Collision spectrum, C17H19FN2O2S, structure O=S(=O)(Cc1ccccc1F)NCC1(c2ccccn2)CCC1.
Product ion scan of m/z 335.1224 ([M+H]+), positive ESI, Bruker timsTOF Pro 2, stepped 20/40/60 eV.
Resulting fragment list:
+++, >30%: 109.046 335.123
++, 5-30%: 134.097 146.098 83.031 106.066 271.162
+, <5%: 118.066 117.059
